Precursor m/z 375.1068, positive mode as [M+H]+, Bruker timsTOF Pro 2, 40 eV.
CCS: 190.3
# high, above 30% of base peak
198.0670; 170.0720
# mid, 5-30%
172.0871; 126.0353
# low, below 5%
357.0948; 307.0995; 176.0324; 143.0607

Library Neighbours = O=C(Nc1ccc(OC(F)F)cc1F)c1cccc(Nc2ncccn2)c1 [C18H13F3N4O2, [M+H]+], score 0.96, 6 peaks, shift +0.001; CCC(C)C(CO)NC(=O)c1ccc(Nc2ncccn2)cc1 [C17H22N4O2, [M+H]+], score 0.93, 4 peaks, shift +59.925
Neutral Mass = 374.0991
Candidate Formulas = C18H13F3N4O2 (+1.2 ppm), C16H18N6OS2 (+3.1 ppm), C15H14N6O6 (+5.5 ppm); 144 CHNOPSFCl formulas within 10 ppm
Formula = C18H13F3N4O2
Rdbe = 13
Groups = amide; aniline nitrogen; benzene ring; pyrimidine; aryl fluoride
Name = N-[4-(difluoromethoxy)-3-fluorophenyl]-3-[(pyrimidin-2-yl)amino]benzamide
Smiles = O=C(Nc1ccc(OC(F)F)c(F)c1)c1cccc(Nc2ncccn2)c1
